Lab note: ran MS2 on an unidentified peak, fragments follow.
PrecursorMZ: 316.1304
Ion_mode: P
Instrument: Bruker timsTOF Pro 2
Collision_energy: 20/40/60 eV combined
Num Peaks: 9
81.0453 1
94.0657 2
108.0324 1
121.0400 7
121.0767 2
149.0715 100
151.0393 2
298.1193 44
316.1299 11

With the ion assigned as [M+H]+, the free molecule has mass 316.1304 - 1.0073 = 315.1231.
Candidate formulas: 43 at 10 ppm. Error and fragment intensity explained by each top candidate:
C16H17N3O4 +3.9 ppm, 100%
C14H19F2N3OS +4.6 ppm, 100%
C10H18N7O3P +7.1 ppm, 100%
C9H14FN9O3 +8.8 ppm, 100%
Parsimony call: C16H17N3O4 (+3.9 ppm, RDBE 10) beats C10H18N7O3P, which covers the fragments equally but needs more heteroatom kinds.
Observed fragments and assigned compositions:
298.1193 C16H16N3O3+, loss of water (H2O)
149.0715 C8H9N2O+, loss of C8H9NO3
121.0400 C6H5N2O+, loss of C10H13NO3
Everything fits COc1cc(NC(=O)c2cnn3c2CCCC3)ccc1C(=O)O, a C16H17N3O4 molecule.
